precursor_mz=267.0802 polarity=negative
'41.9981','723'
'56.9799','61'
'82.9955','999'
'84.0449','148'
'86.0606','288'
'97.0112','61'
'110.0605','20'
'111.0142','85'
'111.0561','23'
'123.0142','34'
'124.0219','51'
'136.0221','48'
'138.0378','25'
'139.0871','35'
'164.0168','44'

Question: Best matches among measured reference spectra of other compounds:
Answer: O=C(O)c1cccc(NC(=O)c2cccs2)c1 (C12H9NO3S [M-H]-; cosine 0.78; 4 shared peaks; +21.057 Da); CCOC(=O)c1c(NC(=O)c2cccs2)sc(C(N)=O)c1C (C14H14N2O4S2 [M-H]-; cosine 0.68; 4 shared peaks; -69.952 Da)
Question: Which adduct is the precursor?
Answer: [M-H]-
Question: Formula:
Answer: C12H16N2O3S
Question: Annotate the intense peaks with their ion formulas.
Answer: 111.0142 C5H5NS-; 86.0606 C4H8NO-; 84.0449 C4H6NO-; 82.9955 C4H3S-; 41.9981 CNO-
Question: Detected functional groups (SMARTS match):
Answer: carboxylic acid, lactam, tertiary amine, piperazine, thiophene
Question: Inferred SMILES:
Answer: CC1(C)C(=O)NCCN1Cc1ccsc1C(=O)O
Question: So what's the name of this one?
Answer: 3-[(2,2-dimethyl-3-oxopiperazin-1-yl)methyl]thiophene-2-carboxylic acid
Question: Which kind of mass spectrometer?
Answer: Orbitrap ID-X
Question: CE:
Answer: NCE 60
